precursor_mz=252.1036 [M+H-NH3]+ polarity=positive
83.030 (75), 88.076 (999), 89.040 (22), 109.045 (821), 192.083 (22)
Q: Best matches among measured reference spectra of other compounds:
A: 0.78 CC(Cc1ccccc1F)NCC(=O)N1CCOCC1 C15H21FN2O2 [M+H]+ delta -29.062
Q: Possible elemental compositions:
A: C15H21ClO2 (-0.5 ppm), C13H17FN2O3 (+2.1 ppm), C9H16N8S (+3.8 ppm), C13H17F5 (-8.1 ppm), C21H16 (-8.7 ppm); 20 CHNOPSFCl formulas within 10 ppm
Q: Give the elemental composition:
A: C13H17FN2O3
Q: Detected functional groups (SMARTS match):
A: amide; methoxy; benzene ring; aryl fluoride
Q: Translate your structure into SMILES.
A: C(COC)N(CC(N)=O)C(=O)Cc1ccc(F)cc1
Q: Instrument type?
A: Bruker timsTOF Pro 2
Q: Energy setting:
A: stepped 20/40/60 eV
Q: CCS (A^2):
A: 153.4
